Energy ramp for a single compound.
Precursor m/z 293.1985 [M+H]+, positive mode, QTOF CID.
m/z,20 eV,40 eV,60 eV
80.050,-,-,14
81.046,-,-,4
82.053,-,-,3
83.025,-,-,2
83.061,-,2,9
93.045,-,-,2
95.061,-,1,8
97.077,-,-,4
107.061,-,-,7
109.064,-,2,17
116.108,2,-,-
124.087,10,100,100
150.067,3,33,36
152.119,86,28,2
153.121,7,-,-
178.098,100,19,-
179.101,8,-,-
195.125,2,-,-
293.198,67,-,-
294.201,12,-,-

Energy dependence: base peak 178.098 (C9H12N3O+) at low CE -> 124.087 (C6H10N3+) at high CE.
Q: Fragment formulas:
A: 178.098 C9H12N3O+; 152.119 C8H14N3+; 150.067 C7H8N3O+; 124.087 C6H10N3+; 109.064 C7H9O+; 80.050 C5H6N+
Q: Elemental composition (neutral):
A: C15H24N4O2
Q: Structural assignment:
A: Cn1nc(C2CCC2)cc1NC(=O)NC1(C)CCOCC1
